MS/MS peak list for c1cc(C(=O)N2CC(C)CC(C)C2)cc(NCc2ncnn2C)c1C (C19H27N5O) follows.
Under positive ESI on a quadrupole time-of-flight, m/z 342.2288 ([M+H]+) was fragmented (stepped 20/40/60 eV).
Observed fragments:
#mz;RelativeIntensity;label
229.1095;100;C12H13N4O+
342.2291;42;C19H28N5O+
146.0606;12;C9H8NO+
259.1810;11;C16H23N2O+
118.0657;10;C8H8N+
173.0956;7;C12H13O+
201.1139;7;C11H13N4+
84.0560;6;C3H6N3+
